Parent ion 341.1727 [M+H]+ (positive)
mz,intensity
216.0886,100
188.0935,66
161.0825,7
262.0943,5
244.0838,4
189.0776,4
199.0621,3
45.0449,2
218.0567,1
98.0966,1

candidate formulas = C9H22ClFN10O (+1.1 ppm), C17H20N6O2 (+1.9 ppm), C22H25FS (-2.0 ppm), C13H28N2O6S (-4.1 ppm), C16H30ClFO2S (+4.5 ppm); 25 CHNOPSFCl formulas within 5 ppm
formula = C17H20N6O2
precursor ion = C17H21N6O2+
fragments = 244.0838 C11H10N5O2+, 216.0886 C10H10N5O+, 188.0935 C9H10N5+
smiles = Cc1cc(Nc2cc(N)ncn2)c(=O)n2c1C(=O)NC21CCCCC1
name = Tomivosertib
instrument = Orbitrap ID-X
collision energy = 45% (normalized)
